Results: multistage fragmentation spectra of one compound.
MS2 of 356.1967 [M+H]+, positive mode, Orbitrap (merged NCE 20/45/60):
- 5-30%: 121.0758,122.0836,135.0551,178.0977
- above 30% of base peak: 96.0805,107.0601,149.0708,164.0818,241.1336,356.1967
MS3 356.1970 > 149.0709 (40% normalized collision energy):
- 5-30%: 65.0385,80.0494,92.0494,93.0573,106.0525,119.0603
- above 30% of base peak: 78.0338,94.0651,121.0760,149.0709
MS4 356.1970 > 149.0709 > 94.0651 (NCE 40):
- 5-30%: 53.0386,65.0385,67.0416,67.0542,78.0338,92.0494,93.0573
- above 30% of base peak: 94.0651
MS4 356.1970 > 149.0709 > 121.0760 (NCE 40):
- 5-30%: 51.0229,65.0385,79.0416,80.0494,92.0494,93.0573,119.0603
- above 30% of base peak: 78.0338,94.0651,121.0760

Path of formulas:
C20H26N3O3+ -(C12H17NO2)-> C8H9N2O+ -(C2HNO)-> C6H8N+
C20H26N3O3+ -(C12H17NO2)-> C8H9N2O+ -(CO)-> C7H9N2+
FORMULA	C20H25N3O3
SMILES	N(C)(C)c1ccncc1C(=O)NCC1(COC)OCCc2ccccc21
